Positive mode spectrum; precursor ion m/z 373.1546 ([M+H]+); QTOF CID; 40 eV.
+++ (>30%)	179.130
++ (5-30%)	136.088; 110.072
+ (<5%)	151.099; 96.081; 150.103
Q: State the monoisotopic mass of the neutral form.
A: 372.1465
Q: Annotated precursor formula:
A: C18H22ClN6O+
Q: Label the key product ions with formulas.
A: 136.088 C7H10N3+, 110.072 C5H8N3+
Q: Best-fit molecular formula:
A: C18H21ClN6O
Q: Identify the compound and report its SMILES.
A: Cc1nc(C2CCCN(CCc3nc(-c4ccc(Cl)cc4)no3)C2)n[nH]1
